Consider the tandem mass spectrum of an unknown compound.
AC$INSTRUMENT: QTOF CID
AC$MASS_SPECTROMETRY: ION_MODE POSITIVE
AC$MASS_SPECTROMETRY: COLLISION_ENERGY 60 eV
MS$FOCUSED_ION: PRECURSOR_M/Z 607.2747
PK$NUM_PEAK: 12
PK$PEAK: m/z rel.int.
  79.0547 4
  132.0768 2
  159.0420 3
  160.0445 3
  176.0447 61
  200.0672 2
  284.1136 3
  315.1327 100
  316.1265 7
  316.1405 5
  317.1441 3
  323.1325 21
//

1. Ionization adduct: [2M+Na]+
2. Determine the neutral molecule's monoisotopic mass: 292.1423
3. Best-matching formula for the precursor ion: C30H40N4NaO8+
4. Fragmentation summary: 315.1327 C15H20N2NaO4+; 79.0547 C6H7+
5. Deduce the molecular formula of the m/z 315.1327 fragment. C15H20N2NaO4+
6. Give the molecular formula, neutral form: C15H20N2O4
7. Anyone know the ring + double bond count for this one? 7
8. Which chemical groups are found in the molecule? alcohol; methoxy; benzene ring
9. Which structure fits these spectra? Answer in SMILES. COc1cc(CO)ccc1OCc1noc(C(C)(C)C)n1
